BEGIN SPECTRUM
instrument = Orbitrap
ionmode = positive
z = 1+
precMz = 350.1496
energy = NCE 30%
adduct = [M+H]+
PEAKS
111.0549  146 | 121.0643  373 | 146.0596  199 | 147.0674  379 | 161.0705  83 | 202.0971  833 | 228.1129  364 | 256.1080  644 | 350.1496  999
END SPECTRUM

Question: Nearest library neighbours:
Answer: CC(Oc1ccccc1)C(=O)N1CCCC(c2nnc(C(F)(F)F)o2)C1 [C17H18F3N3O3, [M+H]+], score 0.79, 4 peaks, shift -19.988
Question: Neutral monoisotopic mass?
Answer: 349.1426
Question: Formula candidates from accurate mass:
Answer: C20H19N3O3 (-0.9 ppm), C12H23N5O5S (+1.0 ppm), C11H25ClFN3O6 (+2.1 ppm), C9H24FN5O6S (-2.3 ppm); 29 CHNOPSFCl formulas within 5 ppm
Question: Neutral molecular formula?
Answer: C20H19N3O3
Question: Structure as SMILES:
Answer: Cc1ccc(Oc2ccc(NC(=O)C(C)Oc3ccccc3)cc2)nn1
